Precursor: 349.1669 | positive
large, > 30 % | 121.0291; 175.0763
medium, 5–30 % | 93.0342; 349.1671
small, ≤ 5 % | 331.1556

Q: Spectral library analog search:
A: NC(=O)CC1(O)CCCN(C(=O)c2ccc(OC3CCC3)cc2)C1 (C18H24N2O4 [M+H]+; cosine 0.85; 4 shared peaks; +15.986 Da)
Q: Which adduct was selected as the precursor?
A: [M+H]+
Q: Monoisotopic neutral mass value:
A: 348.1586
Q: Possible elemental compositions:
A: C14H26Cl2N6 (+0.1 ppm), C16H29Cl2F3 (-0.6 ppm), C20H20N4O2 (+2.9 ppm), C11H23F3N4O5 (-7.0 ppm), C15H18F2N8 (-7.5 ppm); 60 CHNOPSFCl formulas within 10 ppm
Q: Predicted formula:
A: C20H20N4O2
Q: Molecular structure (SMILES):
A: Cn1cnnc1-c1ccccc1NC(=O)c1ccc(OCC2CC2)cc1
Q: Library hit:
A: 4-(cyclopropylmethoxy)-N-[2-(4-methyl-4H-1,2,4-triazol-3-yl)phenyl]benzamide
Q: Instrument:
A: Bruker timsTOF Pro 2
Q: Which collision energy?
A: 20/40/60 eV combined
Q: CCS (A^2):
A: 190.7
